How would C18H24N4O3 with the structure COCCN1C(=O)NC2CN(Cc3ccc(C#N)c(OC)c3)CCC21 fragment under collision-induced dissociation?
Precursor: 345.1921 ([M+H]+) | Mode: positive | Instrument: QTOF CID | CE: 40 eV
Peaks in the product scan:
MZ 146.0605 INT 100 (C9H8NO+); MZ 313.1656 INT 24 (C17H21N4O2+); MZ 227.1182 INT 12 (C14H15N2O+); MZ 116.0499 INT 5 (C8H6N+); MZ 139.0873 INT 5 (C7H11N2O+); MZ 167.1056 INT 5; MZ 168.1127 INT 5 (C8H14N3O+); MZ 270.1240 INT 4 (C15H16N3O2+); MZ 166.0980 INT 4 (C8H12N3O+); MZ 99.0553 INT 3 (C4H7N2O+); MZ 125.0708 INT 3 (C6H9N2O+); MZ 89.0387 INT 3 (C7H5+); MZ 91.0541 INT 2 (C7H7+); MZ 82.0652 INT 2 (C5H8N+); MZ 111.0555 INT 2 (C5H7N2O+)
Ion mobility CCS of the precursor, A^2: 181.1
